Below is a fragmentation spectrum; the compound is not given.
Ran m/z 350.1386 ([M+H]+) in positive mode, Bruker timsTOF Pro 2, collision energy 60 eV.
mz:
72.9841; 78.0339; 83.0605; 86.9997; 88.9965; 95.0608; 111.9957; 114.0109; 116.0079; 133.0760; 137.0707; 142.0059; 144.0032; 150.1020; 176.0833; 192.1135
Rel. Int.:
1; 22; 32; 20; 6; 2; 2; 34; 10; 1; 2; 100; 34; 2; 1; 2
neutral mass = 349.1306
precursor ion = C16H21ClN5O2+
fragments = 142.0059 C6H5ClNO+, 114.0109 C5H5ClN+, 83.0605 C4H7N2+, 78.0339 C5H4N+
formula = C16H20ClN5O2
rdbe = 9
groups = amide, lactam, imidazole, aryl chloride
smiles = O=C(NC1CCC(=O)N(C)C1c1cncn1C)c1cc(Cl)cn1C
